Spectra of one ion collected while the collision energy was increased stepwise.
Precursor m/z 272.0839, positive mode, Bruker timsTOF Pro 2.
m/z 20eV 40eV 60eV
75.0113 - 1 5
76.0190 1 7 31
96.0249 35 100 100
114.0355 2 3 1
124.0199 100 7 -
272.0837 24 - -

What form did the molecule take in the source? [M+H]+. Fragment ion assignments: 96.0249 C5H3FN+. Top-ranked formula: C14H10FN3O2. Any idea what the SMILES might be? COc1ccc(-c2noc(-c3ccc(F)cn3)n2)cc1.
